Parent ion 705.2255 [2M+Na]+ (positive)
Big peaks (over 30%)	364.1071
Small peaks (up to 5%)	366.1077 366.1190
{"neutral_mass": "341.1176", "formula": "C18H16FN3O3", "rdbe": "12", "instrument": "Bruker timsTOF Pro 2", "collision_energy": "60 eV", "ccs": "250.2"}
